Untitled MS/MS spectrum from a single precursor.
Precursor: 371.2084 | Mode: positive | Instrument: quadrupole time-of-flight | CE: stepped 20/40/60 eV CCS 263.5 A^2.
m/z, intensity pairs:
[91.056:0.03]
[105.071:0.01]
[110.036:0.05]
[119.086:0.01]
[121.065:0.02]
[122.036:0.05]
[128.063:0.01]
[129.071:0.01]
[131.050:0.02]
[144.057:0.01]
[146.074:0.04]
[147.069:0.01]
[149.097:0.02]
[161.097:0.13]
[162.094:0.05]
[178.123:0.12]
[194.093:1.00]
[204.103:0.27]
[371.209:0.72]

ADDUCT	[M+H]+
FORMULA	C20H26N4O3
SMILES	COc1cccc2c1CCN(C(=O)Nc1ccnn1CC1CCOC1)CC2
NAME	6-methoxy-N-{1-[(oxolan-3-yl)methyl]-1H-pyrazol-5-yl}-2,3,4,5-tetrahydro-1H-3-benzazepine-3-carboxamide
